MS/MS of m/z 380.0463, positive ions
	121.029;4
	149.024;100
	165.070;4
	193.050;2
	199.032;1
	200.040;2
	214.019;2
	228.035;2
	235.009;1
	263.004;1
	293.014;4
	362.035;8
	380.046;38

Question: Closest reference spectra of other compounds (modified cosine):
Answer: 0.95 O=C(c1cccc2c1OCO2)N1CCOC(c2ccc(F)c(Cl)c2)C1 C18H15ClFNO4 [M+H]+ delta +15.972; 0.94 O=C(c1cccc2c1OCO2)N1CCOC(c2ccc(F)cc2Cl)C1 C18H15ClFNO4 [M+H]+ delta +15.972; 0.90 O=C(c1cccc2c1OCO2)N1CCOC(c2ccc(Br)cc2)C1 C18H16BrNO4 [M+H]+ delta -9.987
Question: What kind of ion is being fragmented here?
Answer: [M+H]+
Question: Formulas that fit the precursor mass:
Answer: C18H15Cl2NO4 (+3.2 ppm), C15H11F2N5OS2 (+4.5 ppm), C8H14F5NO8S (+7.9 ppm), C11H11ClF5N3O4 (+8.4 ppm), C9H14ClF3N5O4P (-8.9 ppm); 167 CHNOPSFCl formulas within 10 ppm
Question: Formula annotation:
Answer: C18H15Cl2NO4
Question: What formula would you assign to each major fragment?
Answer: 362.035 C18H14Cl2NO3+; 149.024 C8H5O3+; 121.029 C7H5O2+
Question: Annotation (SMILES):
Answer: O=C(c1cccc2c1OCO2)N1CCOC(c2ccc(Cl)c(Cl)c2)C1
Question: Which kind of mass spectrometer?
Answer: Bruker timsTOF Pro 2
Question: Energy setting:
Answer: 20/40/60 eV combined
